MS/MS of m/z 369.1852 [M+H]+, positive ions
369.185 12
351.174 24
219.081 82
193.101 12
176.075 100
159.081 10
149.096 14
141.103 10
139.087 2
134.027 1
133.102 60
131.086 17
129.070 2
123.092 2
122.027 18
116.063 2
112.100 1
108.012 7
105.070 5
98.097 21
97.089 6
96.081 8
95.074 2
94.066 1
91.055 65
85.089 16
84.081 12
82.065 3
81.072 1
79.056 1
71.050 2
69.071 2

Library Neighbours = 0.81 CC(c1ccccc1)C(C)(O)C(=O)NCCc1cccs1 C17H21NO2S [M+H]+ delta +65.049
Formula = C18H28N2O4S
Fragments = 176.075 C7H14NO2S+, 133.102 C10H13+, 91.055 C7H7+
Smiles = O=S(C)(=O)N1CCC(CNC(=O)C(C)(O)C(C)c2ccccc2)CC1
Instrument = Bruker timsTOF Pro 2
Collision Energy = stepped 20/40/60 eV
Ccs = 182.9
